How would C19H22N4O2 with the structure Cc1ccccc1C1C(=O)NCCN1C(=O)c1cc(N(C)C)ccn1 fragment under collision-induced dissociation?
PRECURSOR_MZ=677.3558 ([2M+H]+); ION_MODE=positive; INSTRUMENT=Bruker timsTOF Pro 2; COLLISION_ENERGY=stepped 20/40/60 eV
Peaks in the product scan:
mass	189.1158	191.1288	192.1144	219.1238	311.1885	339.1821
norm. int.	3	6	14	2	6	100
